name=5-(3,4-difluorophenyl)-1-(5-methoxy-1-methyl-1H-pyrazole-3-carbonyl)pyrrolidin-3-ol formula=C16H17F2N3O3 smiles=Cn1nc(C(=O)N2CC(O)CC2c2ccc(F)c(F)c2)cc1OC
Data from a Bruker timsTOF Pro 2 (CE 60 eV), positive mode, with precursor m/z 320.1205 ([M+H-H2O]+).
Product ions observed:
70.030 4 C3H4NO+
81.044 28 C4H5N2+
96.020 10
96.031 5 C4H4N2O+
96.033 13
97.029 12 C5H5O2+
124.025 31 C5H4N2O2+
124.028 30
139.051 100 C6H7N2O2+
167.084 6
CCS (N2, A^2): 166.1
